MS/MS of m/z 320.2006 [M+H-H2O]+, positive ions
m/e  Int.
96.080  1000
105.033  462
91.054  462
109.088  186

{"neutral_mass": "337.2042", "formula": "C22H27NO2", "fragments": "109.088 C7H11N+, 105.033 C7H5O+, 96.080 C6H10N+, 91.054 C7H7+", "class": "Carbonyl compounds", "np_class": "Alkaloids / Lysine alkaloids", "groups": "ketone; alcohol; tertiary amine; benzene ring; piperidine", "smiles": "CN1C(CC(=O)c2ccccc2)CCCC1CC(O)c1ccccc1", "name": "lobeline", "main_family": "Campanulaceae", "instrument": "Orbitrap ID-X", "collision_energy": "60% (normalized)"}
